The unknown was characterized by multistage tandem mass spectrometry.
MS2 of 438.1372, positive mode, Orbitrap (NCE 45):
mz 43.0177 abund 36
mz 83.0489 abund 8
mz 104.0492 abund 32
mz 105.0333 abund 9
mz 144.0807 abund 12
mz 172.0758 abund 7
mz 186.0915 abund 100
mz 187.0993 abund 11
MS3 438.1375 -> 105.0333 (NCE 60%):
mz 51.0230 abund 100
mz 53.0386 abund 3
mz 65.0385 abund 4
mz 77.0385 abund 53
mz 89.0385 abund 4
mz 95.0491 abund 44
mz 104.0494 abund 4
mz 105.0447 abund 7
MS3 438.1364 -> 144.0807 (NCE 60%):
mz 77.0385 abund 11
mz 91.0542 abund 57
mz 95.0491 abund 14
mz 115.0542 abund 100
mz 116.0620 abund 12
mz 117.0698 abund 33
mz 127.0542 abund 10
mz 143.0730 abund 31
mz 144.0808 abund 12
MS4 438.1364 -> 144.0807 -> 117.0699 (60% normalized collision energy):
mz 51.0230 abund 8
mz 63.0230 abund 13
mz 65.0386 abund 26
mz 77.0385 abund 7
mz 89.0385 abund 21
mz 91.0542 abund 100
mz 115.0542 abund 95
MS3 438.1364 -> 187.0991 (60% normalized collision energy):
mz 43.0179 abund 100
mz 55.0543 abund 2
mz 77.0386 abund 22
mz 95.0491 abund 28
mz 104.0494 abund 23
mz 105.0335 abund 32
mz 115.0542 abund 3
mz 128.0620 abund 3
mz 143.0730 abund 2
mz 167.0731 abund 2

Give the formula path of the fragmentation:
C24H24NO5S+ -(C14H14O5S)-> C10H10N+ -(CHN)-> C9H9+
C24H24NO5S+ -(C12H11O4S)-> C12H13NO+
{"adduct": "[M+H]+", "formula": "C24H23NO5S", "smiles": "C(c1ccc(OCCc2nc(-c3ccccc3)oc2C)c2ccsc12)C(OC)C(=O)O", "name": "Aleglitazar"}
